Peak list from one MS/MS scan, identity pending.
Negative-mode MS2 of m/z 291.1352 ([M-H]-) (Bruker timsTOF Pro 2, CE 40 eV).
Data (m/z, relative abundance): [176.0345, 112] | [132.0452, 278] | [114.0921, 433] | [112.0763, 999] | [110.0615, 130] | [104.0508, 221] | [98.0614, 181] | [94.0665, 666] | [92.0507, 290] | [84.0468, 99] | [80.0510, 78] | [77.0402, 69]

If [M-H]- is correct, the neutral compound is 291.1352 + 1.0073 = 292.1425 Da.
23 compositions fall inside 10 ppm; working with C15H20N2O4 (+0.6 ppm; RDBE 7).
Explained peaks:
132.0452 C8H6NO-, loss of C7H13NO3
114.0921 C6H12NO-, loss of C9H7NO3
112.0763 C6H10NO-, loss of C9H9NO3
104.0508 C7H6N-, loss of C8H13NO4
98.0614 C5H8NO-, loss of C10H11NO3
94.0665 C6H8N-, loss of C9H11NO4
92.0507 C6H6N-, loss of C9H13NO4
Structural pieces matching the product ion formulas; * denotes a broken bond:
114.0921 *N1CCCC(O)C1C
112.0763 *N1CCCC(O)C1C
104.0508 *NCc1cccc(*)c1
98.0614 *C1C(O)CCCN1*
The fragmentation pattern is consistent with CC1C(O)CCCN1C(=O)NCc1cccc(C(=O)O)c1, formula C15H20N2O4.
